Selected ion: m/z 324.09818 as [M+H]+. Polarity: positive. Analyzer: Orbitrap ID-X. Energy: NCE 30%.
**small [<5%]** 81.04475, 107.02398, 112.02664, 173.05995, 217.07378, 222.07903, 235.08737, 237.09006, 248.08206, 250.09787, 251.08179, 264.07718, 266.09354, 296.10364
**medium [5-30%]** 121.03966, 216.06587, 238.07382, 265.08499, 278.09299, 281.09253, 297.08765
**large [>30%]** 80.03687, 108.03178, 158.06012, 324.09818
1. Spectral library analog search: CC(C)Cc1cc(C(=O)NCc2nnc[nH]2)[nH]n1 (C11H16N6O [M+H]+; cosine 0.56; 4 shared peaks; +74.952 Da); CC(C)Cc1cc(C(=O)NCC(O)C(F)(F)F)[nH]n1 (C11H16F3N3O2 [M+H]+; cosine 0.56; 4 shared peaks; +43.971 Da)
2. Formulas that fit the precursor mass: C17H13N3O4 (+0.9 ppm), C10H19ClN5O3P (-1.5 ppm), C13H20F2NO2PS (-3.5 ppm), C11H14N7O3P (+4.1 ppm); 28 CHNOPSFCl formulas within 5 ppm
3. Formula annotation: C17H13N3O4
4. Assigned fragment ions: 278.09299 C16H12N3O2+; 216.06587 C12H10NO3+; 158.06012 C10H8NO+; 108.03178 C5H4N2O+; 80.03687 C4H4N2+
5. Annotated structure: O=C(O)COc1ccc(NC(=O)c2ccnnc2)c2ccccc12
